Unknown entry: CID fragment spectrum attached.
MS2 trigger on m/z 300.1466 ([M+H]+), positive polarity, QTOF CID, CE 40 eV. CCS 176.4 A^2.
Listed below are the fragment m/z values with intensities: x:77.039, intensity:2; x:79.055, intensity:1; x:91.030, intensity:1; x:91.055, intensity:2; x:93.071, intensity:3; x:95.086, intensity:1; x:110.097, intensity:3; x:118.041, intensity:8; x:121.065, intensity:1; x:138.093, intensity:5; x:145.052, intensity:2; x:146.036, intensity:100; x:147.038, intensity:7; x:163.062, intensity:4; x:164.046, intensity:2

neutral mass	299.1382
precursor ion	C15H18N5O2+
fragments	163.062 C7H7N4O+; 146.036 C7H4N3O+; 138.093 C8H12NO+; 118.041 C6H4N3+; 110.097 C7H12N+; 93.071 C7H9+
formula	C15H17N5O2
rdbe	10
groups	amide; lactam; imidazole; pyrimidine
smiles	O=C1CCC(NC(=O)c2cn3cccnc3n2)C(C2CC2)N1
